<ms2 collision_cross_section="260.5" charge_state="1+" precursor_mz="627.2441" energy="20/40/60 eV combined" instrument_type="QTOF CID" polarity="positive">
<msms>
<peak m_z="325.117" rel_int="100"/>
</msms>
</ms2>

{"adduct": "[2M+Na]+", "formula": "C16H18N2O4", "precursor_ion": "C32H36N4NaO8+", "fragments": "325.117 C16H18N2NaO4+"}
